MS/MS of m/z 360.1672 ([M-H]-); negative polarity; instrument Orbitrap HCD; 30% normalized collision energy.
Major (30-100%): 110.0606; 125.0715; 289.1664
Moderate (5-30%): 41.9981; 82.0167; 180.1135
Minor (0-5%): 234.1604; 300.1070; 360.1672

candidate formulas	C15H25F2N5OS (-0.9 ppm), C17H23N5O4 (-1.5 ppm), C16H27NO8 (+2.2 ppm); 26 CHNOPSFCl formulas within 5 ppm
formula	C17H23N5O4
fragments	180.1135 C9H14N3O-; 125.0715 C6H9N2O-; 110.0606 C6H8NO-; 41.9981 CNO-
diagnostic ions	41.9981 = cyanate
smiles	CC(C)c1cc(NC(=O)C(=O)Nc2cc(C3CCCOC3)nn2C)no1
